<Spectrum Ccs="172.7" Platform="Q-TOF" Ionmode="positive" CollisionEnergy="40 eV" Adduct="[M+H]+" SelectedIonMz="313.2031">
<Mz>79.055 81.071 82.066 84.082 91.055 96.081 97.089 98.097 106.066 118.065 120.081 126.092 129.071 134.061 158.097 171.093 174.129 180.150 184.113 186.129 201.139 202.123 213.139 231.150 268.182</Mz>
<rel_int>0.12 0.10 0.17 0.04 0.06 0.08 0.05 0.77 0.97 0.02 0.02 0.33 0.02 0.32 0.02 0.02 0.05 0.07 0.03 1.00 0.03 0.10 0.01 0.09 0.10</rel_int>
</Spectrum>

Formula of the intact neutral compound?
C18H24N4O
SMILES:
C1CCCN(C(C(N)=O)c2ccccc2)C1Cn1cc(C)cn1
